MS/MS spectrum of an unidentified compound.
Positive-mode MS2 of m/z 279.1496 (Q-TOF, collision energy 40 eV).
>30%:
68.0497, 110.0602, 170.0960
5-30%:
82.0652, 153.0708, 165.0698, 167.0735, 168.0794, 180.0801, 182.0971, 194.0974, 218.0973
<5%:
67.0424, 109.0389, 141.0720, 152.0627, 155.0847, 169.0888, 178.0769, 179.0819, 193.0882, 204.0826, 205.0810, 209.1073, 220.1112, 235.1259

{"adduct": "[M+H]+", "neutral_mass": "278.1419", "formula": "C18H18N2O", "groups": "aniline nitrogen, benzene ring", "smiles": "Cc1noc(C)c1CNc1ccccc1-c1ccccc1", "name": "N-[(3,5-dimethyl-1,2-oxazol-4-yl)methyl]-[1,1'-biphenyl]-2-amine"}
